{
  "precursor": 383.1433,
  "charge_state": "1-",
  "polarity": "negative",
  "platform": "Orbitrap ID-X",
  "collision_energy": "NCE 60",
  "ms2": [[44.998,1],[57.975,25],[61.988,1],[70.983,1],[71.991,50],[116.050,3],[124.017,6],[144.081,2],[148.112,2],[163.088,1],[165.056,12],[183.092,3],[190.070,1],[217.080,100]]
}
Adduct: [M-H]-
Neutral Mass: 384.1508
Precursor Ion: C21H23N2O3S-
Fragments: 217.080 C12H13N2S-, 165.056 C9H9O3-, 116.050 C8H6N-
Formula: C21H24N2O3S
Rdbe: 11
Groups: carboxylic acid; amide; benzene ring; thiazole
Smiles: CC(C)c1ccc(-c2csc(NC(=O)C3C4CCC(C4)C3C(=O)O)n2)cc1
